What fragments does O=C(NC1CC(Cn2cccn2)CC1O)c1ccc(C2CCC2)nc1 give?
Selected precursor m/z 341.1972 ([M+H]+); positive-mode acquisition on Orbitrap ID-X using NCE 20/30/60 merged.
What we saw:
mass, int, assignment
69.0444, 42.5, C3H5N2+
70.0648, 14.2, C4H8N+
79.0539, 48.2, C6H7+
121.0280, 81.5, C7H5O2+
122.0596, 16.5, C7H8NO+
132.0441, 100.0, C8H6NO+
147.0915, 24.8, C9H11N2+
149.0595, 80.4, 
160.0756, 64.8, C10H10NO+
176.1182, 19.7, C10H14N3+
323.1870, 56.4, C19H23N4O+
341.1972, 60.8, C19H25N4O2+
